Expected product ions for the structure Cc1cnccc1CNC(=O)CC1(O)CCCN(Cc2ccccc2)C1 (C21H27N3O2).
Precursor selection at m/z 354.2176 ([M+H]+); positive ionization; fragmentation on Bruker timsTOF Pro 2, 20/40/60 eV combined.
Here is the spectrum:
strong (>30%): 91.055 [C7H7+] 336.208 [C21H26N3O+] 354.218 [C21H28N3O2+]
medium (5-30%): 186.128 [C13H16N+]
weak (<5%): 96.081 [C6H10N+] 106.066 [C7H8N+] 217.134 [C13H17N2O+]
